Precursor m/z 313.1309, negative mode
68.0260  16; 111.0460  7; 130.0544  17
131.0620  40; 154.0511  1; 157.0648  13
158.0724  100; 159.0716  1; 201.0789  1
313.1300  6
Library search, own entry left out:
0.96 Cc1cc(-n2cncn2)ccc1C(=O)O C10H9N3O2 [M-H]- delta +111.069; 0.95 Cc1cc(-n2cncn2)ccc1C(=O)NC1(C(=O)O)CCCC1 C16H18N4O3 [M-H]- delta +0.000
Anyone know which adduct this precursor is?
[M-H]-
Q: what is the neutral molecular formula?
C16H18N4O3
Interpreted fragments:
158.0724 C9H8N3-; 157.0648 C11H9O-; 111.0460 C6H7O2-; 68.0260 C2H2N3-
For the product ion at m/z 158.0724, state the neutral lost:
C7H9NO3
Connectivity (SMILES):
Cc1cc(-n2cncn2)ccc1C(=O)NC1CCC(C(=O)O)C1
What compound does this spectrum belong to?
(1S,3R)-3-[2-methyl-4-(1H-1,2,4-triazol-1-yl)benzamido]cyclopentane-1-carboxylic acid
Which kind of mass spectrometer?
Bruker timsTOF Pro 2
CE:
40 eV
CCS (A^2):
181.3
